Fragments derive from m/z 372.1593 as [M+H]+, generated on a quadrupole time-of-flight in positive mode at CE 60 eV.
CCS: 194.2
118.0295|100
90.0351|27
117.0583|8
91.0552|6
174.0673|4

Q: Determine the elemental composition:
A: C19H22ClN5O
Q: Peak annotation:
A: 117.0583 C8H7N+, 91.0552 C7H7+
Q: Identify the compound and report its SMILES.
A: CCn1nnc2cc(C(=O)NCC(c3ccccc3Cl)N(C)C)ccc21
Q: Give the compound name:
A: N-[2-(2-chlorophenyl)-2-(dimethylamino)ethyl]-1-ethyl-1H-1,2,3-benzotriazole-5-carboxamide
